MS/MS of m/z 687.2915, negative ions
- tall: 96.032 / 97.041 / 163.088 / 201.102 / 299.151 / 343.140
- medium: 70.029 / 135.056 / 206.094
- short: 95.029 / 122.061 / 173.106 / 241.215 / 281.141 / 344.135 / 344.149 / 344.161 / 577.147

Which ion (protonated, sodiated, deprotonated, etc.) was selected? [2M-H]-. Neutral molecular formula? C17H20N4O4. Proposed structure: CCc1nc(C2(NC(=O)c3ccc(C(=O)O)c(C)n3)CCCC2)no1. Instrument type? Bruker timsTOF Pro 2. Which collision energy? 60 eV. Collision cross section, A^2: 258.9.
